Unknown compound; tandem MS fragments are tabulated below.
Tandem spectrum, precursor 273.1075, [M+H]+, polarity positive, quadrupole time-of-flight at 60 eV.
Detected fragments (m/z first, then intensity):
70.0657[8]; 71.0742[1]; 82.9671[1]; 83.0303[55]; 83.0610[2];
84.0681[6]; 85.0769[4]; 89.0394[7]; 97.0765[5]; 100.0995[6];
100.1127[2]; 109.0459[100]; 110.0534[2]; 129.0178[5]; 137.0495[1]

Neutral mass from [M+H]+: 273.1075 - 1.0073 = 272.1002 Da.
Formula: C12H17FN2O2S, +2.7 ppm, RDBE 5 (one of 29 candidates at 10 ppm).
Explaining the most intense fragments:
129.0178 C6H6FS+, loss of C6H12N2O2
109.0459 C7H6F+, loss of C5H12N2O2S; fluorobenzyl
100.0995 C5H12N2+, loss of C7H6FO2S
97.0765 C5H9N2+, loss of C7H9FO2S
85.0769 C4H9N2+, loss of C8H9FO2S
84.0681 C4H8N2+, loss of C8H10FO2S
70.0657 C4H8N+, loss of C8H10FNO2S
Substructures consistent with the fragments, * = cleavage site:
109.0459 *c1ccc(F)c(C)c1
100.0995 *N1CCN(C)CC1
97.0765 *N1CCN(C)CC1
85.0769 *N1CCN(*)CC1
Annotation: Cc1cc(S(=O)(=O)N2CCN(C)CC2)ccc1F, C12H17FN2O2S
